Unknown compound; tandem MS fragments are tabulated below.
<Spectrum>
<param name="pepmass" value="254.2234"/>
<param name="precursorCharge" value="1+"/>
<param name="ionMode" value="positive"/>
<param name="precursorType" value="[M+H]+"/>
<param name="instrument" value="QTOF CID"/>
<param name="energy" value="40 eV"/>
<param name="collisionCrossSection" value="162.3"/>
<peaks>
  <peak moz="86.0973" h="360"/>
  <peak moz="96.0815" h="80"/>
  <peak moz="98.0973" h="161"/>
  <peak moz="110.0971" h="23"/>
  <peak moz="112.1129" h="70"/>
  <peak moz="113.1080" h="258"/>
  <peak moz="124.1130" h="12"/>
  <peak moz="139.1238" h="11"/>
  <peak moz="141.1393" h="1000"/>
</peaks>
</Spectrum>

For [M+H]+ the neutral molecule weighs 254.2234 - 1.0073 = 253.2161.
Exam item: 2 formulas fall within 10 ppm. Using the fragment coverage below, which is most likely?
C14H27N3O +2.8 ppm, 100%
C7H24FN9 +8.9 ppm, 18%
m/z 141.1393 -> C8H17N2+ (from C14H27N3O); no match within C7H24FN9.
best_formula=C14H27N3O ppm_error=+2.8 rdbe=3
Top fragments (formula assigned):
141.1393 C8H17N2+, loss of C6H11NO
113.1080 C6H13N2+, loss of C8H15NO
112.1129 C7H14N+, loss of C7H14N2O
98.0973 C6H12N+, loss of C8H16N2O
96.0815 C6H10N+, loss of C8H18N2O
86.0973 C5H12N+, loss of C9H16N2O
Substructure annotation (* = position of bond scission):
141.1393 *N1CCC2CCC(C1)N2C
86.0973 *C(N)CCCC
The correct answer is 2-amino-1-{9-methyl-3,9-diazabicyclo[4.2.1]nonan-3-yl}hexan-1-one, C14H27N3O, SMILES CCCCC(N)C(=O)N1CCC2CCC(C1)N2C.
